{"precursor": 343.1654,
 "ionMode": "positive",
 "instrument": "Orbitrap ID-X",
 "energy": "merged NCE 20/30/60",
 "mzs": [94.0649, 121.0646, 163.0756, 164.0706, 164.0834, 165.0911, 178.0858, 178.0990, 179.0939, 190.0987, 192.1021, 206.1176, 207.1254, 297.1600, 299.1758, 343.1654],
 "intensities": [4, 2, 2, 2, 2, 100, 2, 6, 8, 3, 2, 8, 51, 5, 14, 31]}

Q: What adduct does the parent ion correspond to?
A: [M+H]+
Q: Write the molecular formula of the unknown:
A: C19H22N2O4
Q: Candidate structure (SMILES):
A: C1CN(C(C(=O)O)c2cccnc2)CCc2cc(OC)c(OC)cc21
